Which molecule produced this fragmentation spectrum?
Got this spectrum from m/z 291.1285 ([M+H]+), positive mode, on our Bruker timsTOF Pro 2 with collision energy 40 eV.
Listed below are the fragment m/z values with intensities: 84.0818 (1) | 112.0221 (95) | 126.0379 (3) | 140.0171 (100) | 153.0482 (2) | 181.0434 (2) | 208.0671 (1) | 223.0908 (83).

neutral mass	290.1201
precursor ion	C14H19N4OS+
fragments	223.0908 C11H15N2OS+; 140.0171 C6H6NOS+; 112.0221 C5H6NS+
formula	C14H18N4OS
rdbe	8
groups	amide; pyrrolidine; pyrazole; thiazole
smiles	CCc1ncc(C(=O)N2CCCC2Cn2cccn2)s1
